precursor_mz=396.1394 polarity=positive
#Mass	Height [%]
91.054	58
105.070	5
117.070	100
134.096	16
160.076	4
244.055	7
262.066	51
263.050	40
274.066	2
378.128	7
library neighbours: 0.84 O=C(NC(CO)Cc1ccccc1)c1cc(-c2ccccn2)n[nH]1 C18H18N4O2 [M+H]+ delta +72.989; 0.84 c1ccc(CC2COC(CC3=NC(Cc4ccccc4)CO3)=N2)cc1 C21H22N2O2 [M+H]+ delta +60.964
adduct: [M+H]+
formula: C16H16F3N7O2
fragments: 378.128 C16H15F3N7O+, 262.066 C7H7F3N7O+, 244.055 C7H5F3N7+, 160.076 C10H10NO+, 134.096 C9H12N+, 117.070 C9H9+, 105.070 C8H9+, 91.054 C7H7+
neutral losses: H2O (water) to 378.128
diagnostic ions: 91.054 = benzyl/tropylium
rdbe: 11
smiles: Cc1nc(C(=O)NC(CO)Cc2ccccc2)nn1-c1n[nH]c(C(F)(F)F)n1
instrument: Orbitrap ID-X
collision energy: NCE 30
